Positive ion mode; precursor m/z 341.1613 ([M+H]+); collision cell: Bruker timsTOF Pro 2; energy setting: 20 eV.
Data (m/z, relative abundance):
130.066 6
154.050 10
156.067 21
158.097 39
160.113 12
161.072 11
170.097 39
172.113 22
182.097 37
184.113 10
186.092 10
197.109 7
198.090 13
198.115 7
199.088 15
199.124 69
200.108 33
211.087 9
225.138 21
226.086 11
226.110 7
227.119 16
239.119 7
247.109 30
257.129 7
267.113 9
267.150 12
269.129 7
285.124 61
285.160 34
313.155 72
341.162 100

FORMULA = C18H20N4O3
SMILES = C1(O)COCC1n1cc(C(=O)N2CC3(CCC3)c3ccccc32)nn1
